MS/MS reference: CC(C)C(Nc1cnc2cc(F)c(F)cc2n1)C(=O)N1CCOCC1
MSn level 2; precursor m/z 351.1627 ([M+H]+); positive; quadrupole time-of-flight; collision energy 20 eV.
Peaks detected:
data <- data.frame(mz = c(88.076, 236.100, 264.095, 351.163),
  i = c(132, 999, 868, 199),
  ann = c("C4H10NO+", "C12H12F2N3+", "C13H12F2N3O+", "C17H21F2N4O2+"))
Ion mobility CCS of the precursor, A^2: 181.3
